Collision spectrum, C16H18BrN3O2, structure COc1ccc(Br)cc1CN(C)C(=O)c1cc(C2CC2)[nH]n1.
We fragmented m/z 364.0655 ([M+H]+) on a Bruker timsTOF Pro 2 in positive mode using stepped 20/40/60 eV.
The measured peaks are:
{"ms2": {"89.039": [235, "C7H5+"], "90.047": [528, "C7H6+"], "92.063": [147, "C7H8+"], "168.965": [699, "C7H6Br+"], "178.098": [94, "C9H12N3O+"], "198.976": [999, "C8H8BrO+"]}}
Ion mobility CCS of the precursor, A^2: 177.3
